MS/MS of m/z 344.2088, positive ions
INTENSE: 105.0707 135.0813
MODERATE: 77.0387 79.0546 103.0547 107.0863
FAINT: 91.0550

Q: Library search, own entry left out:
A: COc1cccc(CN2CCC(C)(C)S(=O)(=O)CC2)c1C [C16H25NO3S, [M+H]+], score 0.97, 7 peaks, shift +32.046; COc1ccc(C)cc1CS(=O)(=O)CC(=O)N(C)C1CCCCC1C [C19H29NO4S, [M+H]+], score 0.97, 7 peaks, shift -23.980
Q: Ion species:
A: [M+H]+
Q: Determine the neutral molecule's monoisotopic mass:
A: 343.2008
Q: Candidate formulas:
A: C18H25N5O2 (+2.0 ppm), C14H30FNO7 (+2.6 ppm), C18H33NOS2 (+3.4 ppm), C10H30ClN9S (-5.3 ppm), C15H31F2NO3S (+6.6 ppm); 29 CHNOPSFCl formulas within 10 ppm
Q: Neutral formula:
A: C18H25N5O2
Q: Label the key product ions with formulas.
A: 135.0813 C9H11O+; 107.0863 C8H11+; 105.0707 C8H9+; 103.0547 C8H7+; 79.0546 C6H7+
Q: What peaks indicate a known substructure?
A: 77.0387 = phenyl
Q: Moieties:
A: amide; methoxy; tertiary amine; benzene ring; piperazine
Q: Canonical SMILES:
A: COc1ccc(C)cc1CN1CCN(C(=O)CCn2cncn2)CC1
Q: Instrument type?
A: Bruker timsTOF Pro 2
Q: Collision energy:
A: 40 eV
Q: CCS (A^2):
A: 180.4
